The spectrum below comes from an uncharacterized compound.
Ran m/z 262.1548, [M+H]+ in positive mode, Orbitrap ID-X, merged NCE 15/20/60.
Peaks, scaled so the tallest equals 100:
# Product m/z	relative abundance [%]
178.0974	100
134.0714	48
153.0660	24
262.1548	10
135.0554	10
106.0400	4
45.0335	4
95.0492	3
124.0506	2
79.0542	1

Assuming [M+H]+, what neutral mass results? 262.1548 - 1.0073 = 261.1475 Da.
Entry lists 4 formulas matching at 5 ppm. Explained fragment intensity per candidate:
C14H19N3O2 -0.8 ppm, 100%
C9H20ClN7 +2.5 ppm, 58%
C7H19N9S -3.4 ppm, 13%
m/z 45.0335: C2H5O+ (C14H19N3O2); unassigned (C9H20ClN7).
Fragment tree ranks C14H19N3O2 first (-0.8 ppm, RDBE 7).
Interpreting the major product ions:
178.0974 C9H12N3O+, loss of C5H8O
135.0554 C7H7N2O+, loss of C7H13NO
134.0714 C7H8N3+, loss of C7H12O2
106.0400 C5H4N3+, loss of C9H16O2
45.0335 C2H5O+, loss of C12H15N3O
ID: O=C(c1n[nH]c2c1CCC2)N1CCOCC1C1CC1  FORMULA: C14H19N3O2
